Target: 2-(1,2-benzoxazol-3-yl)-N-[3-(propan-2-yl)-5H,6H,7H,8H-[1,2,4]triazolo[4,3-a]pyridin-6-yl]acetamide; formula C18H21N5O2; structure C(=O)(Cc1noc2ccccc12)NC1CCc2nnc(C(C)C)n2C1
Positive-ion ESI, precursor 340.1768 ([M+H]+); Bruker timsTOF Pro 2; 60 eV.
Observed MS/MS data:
strong (>30%): 110.0715 [C5H8N3+] 122.0716 [C6H8N3+] 125.0951 138.1030 [C7H12N3+] 148.0873 [C8H10N3+] 149.0946 162.1030 [C9H12N3+] 164.1187 [C9H14N3+] 191.0932 [C9H11N4O+] 192.1005 207.1247 [C10H15N4O+]
medium (5-30%): 68.0495 [C4H6N+] 77.0387 [C6H5+] 78.0338 [C5H4N+] 95.0604 [C5H7N2+] 104.0496 [C7H6N+] 112.0873 [C5H10N3+] 132.0446 [C8H6NO+] 160.0396 [C9H6NO2+] 179.1296 [C9H15N4+]
